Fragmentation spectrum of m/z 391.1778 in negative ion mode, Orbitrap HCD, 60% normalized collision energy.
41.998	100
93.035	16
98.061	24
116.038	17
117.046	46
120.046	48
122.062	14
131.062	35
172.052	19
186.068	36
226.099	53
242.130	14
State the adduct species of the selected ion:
[M-H]-
Candidate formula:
C22H24N4O3
Peak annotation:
226.099 C13H12N3O-, 186.068 C10H8N3O-, 172.052 C9H6N3O-, 120.046 C7H6NO-, 117.046 C7H5N2-, 116.038 C7H4N2-, 98.061 C5H8NO-, 41.998 CNO-
What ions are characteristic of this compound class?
41.998 = cyanate
Key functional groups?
amide; methoxy; benzene ring; piperidine; pyrazole
Top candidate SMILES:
COc1ccccc1CNC(=O)C1CCCN(C(=O)c2ccc3[nH]ncc3c2)C1
